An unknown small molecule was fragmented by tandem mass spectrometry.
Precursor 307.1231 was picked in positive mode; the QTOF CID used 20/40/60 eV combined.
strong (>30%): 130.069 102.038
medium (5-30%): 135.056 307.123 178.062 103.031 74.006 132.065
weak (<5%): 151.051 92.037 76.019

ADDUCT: [M+H]+
FORMULA: C14H18N4O2S
SMILES: COc1cc(-c2noc(C(C)N3CCSCC3)n2)ccn1
